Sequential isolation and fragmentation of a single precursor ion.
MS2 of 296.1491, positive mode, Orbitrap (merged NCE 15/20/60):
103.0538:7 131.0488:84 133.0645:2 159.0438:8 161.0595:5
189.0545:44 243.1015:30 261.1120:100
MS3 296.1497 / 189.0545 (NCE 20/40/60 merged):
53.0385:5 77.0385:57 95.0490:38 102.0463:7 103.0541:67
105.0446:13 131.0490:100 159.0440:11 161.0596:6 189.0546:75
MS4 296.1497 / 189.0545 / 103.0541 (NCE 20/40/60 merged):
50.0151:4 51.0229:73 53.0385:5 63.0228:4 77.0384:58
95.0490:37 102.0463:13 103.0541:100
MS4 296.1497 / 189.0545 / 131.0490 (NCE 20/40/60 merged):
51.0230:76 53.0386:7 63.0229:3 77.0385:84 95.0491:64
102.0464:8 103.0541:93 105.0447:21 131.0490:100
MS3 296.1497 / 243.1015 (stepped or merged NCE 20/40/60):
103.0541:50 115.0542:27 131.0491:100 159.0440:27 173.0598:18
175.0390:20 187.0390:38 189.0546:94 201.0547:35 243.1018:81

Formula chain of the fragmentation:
C15H22NO5+, minus C4H13NO2 gives C11H9O3+, minus C3H2O3 gives C8H7+
C15H22NO5+, minus C4H13NO2 gives C11H9O3+, minus C2H2O2 gives C9H7O+
C15H22NO5+, minus H7NO2 gives C15H15O3+
ADDUCT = [M+NH4]+
FORMULA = C15H18O5
SMILES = COc1ccc2ccc(=O)oc2c1CC(O)C(C)(C)O
NAME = Meranzin
MAIN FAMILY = Rutaceae
